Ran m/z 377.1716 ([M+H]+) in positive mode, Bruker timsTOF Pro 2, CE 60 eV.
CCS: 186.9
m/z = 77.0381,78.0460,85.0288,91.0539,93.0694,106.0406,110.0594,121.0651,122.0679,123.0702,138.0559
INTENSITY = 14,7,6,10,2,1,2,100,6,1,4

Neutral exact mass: 376.1634. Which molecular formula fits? C19H24N2O6. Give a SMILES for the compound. COc1ccc(CN2CC(C(=O)N3CCOC(CC(=O)O)C3)CC2=O)cc1.
